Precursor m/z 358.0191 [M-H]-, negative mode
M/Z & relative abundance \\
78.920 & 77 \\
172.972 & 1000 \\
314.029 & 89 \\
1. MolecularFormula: C16H14BrN3O2
2. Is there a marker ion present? 78.920 = bromide
3. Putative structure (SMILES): Cc1nn(Cc2cc(C(=O)O)c3ccccc3n2)c(C)c1Br
4. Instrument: Bruker timsTOF Pro 2
5. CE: 40 eV
6. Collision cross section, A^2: 181.0
